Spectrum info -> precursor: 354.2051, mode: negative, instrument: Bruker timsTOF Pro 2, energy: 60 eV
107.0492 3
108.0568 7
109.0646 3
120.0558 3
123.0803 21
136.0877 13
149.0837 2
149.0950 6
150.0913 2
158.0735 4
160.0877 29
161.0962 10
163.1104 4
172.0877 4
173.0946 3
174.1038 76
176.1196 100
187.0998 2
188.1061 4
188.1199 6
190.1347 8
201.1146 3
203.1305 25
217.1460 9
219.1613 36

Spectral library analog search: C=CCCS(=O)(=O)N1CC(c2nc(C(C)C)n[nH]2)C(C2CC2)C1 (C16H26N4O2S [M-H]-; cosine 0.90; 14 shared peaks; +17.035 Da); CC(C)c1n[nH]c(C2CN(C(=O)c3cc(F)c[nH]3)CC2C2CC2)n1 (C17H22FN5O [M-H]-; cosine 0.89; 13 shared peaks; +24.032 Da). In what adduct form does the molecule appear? [M-H]-. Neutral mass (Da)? 355.2121. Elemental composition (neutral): C18H25N7O. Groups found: amide, pyrrolidine. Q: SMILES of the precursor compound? C(C)(C)c1n[nH]c(C2CN(C(=O)c3cnc(NC)cn3)CC2C2CC2)n1.
